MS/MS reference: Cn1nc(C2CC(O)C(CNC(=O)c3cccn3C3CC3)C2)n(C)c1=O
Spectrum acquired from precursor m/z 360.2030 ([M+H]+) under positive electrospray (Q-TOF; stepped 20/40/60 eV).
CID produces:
abundant [>30%] at m/z 134.060, 106.066.
less abundant [5-30%] at m/z 360.203, 342.193, 192.114, 79.055, 77.039.
low abundance [<5%] at m/z 108.081.
CCS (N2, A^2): 192.5
